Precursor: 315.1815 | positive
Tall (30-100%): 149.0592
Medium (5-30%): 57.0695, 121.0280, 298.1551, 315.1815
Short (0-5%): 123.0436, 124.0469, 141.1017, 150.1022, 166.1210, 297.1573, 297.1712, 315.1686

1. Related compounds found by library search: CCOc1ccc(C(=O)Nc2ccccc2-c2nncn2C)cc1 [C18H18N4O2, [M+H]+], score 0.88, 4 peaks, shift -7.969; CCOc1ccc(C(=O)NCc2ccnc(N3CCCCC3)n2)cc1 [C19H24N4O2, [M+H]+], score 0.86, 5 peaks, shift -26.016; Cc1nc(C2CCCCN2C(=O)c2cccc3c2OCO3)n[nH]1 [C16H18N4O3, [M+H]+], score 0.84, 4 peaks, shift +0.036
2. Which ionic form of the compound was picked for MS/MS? [M+H]+
3. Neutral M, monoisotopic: 314.1743
4. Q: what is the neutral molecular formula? C17H22N4O2
5. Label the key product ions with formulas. 298.1551 C17H20N3O2+, 149.0592 C9H9O2+, 121.0280 C7H5O2+
6. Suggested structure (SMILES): CCOc1ccc(C(=O)NCc2cc(C)nc(N(C)C)n2)cc1
7. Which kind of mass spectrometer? Orbitrap ID-X
8. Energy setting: NCE 30
